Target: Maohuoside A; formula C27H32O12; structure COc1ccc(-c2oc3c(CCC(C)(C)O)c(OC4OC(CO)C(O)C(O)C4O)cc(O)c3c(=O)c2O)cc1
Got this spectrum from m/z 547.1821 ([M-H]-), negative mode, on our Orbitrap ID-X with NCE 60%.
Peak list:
385.1284   76 C21H21O7-; 370.1045   93 C20H18O7-; 312.0629   29 C17H12O6-; 311.0548   100 C17H11O6-; 297.0393   32 C16H9O6-; 177.0179   10
